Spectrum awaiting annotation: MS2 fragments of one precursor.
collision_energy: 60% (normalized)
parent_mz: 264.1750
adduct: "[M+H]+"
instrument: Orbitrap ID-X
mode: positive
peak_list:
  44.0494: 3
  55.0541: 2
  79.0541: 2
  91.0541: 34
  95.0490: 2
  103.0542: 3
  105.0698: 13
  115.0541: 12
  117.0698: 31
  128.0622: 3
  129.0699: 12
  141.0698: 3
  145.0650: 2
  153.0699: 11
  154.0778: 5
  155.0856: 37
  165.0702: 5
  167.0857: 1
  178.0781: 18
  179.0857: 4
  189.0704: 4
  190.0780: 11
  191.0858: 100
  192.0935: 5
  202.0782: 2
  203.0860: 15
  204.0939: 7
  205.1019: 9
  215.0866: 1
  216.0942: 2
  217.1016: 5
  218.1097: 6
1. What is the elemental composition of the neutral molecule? C19H21N
2. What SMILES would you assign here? CNCCCC1c2ccccc2C=Cc2ccccc21
3. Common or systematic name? protriptyline
